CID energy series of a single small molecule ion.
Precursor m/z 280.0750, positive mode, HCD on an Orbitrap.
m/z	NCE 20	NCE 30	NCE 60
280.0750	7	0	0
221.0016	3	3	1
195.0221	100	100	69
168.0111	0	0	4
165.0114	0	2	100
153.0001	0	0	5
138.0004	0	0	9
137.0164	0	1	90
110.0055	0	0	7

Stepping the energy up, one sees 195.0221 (C8H7N2O2S+) lose its lead to 165.0114 (C7H5N2OS+).
Q: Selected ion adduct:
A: [M+H]+
Q: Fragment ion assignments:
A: 195.0221 C8H7N2O2S+, 165.0114 C7H5N2OS+, 137.0164 C6H5N2S+
Q: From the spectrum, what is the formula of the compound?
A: C12H13N3O3S
Q: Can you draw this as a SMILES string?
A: CC(C)NC(=O)Nc1nc2cc3c(cc2s1)OCO3
